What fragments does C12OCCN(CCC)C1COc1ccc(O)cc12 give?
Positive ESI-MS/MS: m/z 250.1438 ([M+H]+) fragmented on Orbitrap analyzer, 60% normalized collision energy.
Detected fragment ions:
41.038 7 C3H5+
42.034 2 C2H4N+
43.054 8 C3H7+
44.049 100 C2H6N+
58.065 3 C3H8N+
86.096 50 C5H12N+
91.054 3 C7H7+
121.065 2 C8H9O+
147.044 18 C9H7O2+
176.071 3 C10H10NO2+
